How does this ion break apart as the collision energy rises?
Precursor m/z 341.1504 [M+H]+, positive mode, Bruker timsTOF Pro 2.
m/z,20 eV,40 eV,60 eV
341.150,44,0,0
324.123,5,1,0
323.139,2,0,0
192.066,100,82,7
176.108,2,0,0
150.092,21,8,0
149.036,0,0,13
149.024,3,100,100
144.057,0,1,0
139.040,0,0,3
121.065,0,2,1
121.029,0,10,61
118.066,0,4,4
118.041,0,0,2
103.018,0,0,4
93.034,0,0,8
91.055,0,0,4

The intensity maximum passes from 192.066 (C10H10NO3+) at low energy to 149.024 (C8H5O3+) at high energy.
- Identify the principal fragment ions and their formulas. 192.066 C10H10NO3+; 150.092 C9H12NO+; 149.024 C8H5O3+; 121.029 C7H5O2+
- What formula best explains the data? C19H20N2O4
- Identity: 4-[2-(2-methoxyphenyl)piperazine-1-carbonyl]benzoic acid
- Connectivity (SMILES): COc1ccccc1C1CNCCN1C(=O)c1ccc(C(=O)O)cc1
